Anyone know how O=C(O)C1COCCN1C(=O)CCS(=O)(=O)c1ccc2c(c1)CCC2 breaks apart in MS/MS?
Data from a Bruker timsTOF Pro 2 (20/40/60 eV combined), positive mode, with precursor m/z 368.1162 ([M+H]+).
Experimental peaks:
| 86.0606 | 11 | C4H8NO+;
| 103.0546 | 2 | C8H7+;
| 115.0545 | 6 | C9H7+;
| 116.0624 | 16 | C9H8+;
| 132.0640 | 4 | C5H10NO3+;
| 137.0422 | 7 | C8H9S+;
| 140.0710 | 10 | C7H10NO2+;
| 147.0266 | 3 | C9H7S+;
| 165.0373 | 100 | C9H9OS+;
| 168.0660 | 14 | C8H10NO3+;
| 237.0583 | 13 | C12H13O3S+;
| 322.1111 | 22 | C16H20NO4S+;
| 350.1063 | 6 | C17H20NO5S+;
| 368.1168 | 2 | C17H22NO6S+
